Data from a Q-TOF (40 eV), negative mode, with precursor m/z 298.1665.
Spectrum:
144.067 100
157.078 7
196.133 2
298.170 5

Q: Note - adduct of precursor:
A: [M-H]-
Q: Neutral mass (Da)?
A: 299.1733
Q: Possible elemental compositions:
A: C15H25NO5 (+1.7 ppm), C12H26FNO6 (-2.1 ppm), C13H27F2NO2S (+2.4 ppm), C9H26N5O4P (+5.1 ppm), C13H24F3NO3 (+9.9 ppm); 16 CHNOPSFCl formulas within 10 ppm
Q: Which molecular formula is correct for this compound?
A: C15H25NO5
Q: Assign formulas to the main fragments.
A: 144.067 C6H10NO3-
Q: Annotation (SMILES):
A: COC1CCCC(CC(=O)N2CC(C)OC(C(=O)O)C2)C1
